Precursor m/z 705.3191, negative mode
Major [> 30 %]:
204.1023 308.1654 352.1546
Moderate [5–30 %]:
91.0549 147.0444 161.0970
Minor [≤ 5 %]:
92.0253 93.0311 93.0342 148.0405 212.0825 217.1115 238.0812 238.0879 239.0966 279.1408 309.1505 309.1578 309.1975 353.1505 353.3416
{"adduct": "[2M-H]-", "formula": "C21H23NO4", "rdbe": "11", "smiles": "c1ccc(OC2CCCC2)cc1C(=O)NC(Cc1ccccc1)C(=O)O", "name": "(2R)-2-{[3-(cyclopentyloxy)phenyl]formamido}-3-phenylpropanoic acid", "instrument": "Bruker timsTOF Pro 2", "collision_energy": "60 eV", "ccs": "260.4"}
